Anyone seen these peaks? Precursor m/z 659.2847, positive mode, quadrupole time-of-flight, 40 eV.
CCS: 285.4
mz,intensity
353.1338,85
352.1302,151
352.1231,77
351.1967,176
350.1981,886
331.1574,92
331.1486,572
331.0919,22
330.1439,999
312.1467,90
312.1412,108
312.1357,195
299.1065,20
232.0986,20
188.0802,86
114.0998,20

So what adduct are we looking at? [2M+H]+. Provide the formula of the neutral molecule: C17H19N3O4. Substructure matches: amide, lactam, alcohol, pyridine, furan. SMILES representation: Cc1cc(CO)oc1C(=O)NC1CCCN(c2cccnc2)C1=O.
